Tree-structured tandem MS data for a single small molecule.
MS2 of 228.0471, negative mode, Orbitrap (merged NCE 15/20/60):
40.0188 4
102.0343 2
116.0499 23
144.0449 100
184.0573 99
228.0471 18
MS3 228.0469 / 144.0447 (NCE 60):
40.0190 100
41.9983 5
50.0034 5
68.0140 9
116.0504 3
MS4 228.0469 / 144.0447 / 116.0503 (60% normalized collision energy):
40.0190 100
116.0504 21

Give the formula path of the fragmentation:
C10H8F2NO3-, minus CH2F2O2 gives C9H6NO-, minus CO gives C8H6N-
Adduct	[M-H]-
Formula	C10H9F2NO3
Smiles	CC(=O)Nc1ccccc1C(F)(F)C(=O)O
